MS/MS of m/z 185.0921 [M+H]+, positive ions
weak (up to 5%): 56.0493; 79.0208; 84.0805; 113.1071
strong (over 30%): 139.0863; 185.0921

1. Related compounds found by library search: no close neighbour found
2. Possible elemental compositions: C8H12N2O3 (+0.2 ppm), C6H14F2N2S (+1.3 ppm)
3. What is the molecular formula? C8H12N2O3
4. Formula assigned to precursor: C8H13N2O3+
5. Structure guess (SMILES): C1CN(C2CC2)C(=O)N1CC(=O)O
6. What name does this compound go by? 2-(3-cyclopropyl-2-oxoimidazolidin-1-yl)acetic acid
7. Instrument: Orbitrap ID-X
8. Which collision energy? NCE 20%
